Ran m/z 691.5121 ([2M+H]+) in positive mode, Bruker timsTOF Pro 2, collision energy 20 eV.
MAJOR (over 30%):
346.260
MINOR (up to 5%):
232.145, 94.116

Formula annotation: C19H31N5O
What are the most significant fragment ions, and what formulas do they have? 346.260 C19H32N5O+, 232.145 C13H18N3O+
Contained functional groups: secondary amine, urea, pyridine, piperidine
Tentative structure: Cc1cc(NC(=O)NCC2CCCNC2)cnc1N1CCCCC1C
What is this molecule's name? 3-[5-methyl-6-(2-methylpiperidin-1-yl)pyridin-3-yl]-1-[(piperidin-3-yl)methyl]urea
